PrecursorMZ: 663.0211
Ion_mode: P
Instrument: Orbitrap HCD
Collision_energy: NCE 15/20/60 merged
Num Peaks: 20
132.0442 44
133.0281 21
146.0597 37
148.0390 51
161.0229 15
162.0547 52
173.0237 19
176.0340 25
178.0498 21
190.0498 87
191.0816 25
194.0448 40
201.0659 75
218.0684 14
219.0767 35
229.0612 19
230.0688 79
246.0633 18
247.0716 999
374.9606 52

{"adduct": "[M+H]+", "formula": "C27H22N2O10S4", "name": "Secoemestrin C", "smiles": "c1(OC)ccc(C(=O)OC2C=COC=C3C2N2C(=O)C4SSSSC2(C(=O)N4C)C3O)cc1Oc1cc(C=O)ccc1O", "reported_from": "Aspergillus foveolatus"}
